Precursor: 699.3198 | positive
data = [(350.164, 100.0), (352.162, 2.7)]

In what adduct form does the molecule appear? [2M+H]+
Anyone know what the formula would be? C18H24ClN3O2
MS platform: Bruker timsTOF Pro 2
Which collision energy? 20 eV
Collision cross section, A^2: 248.9
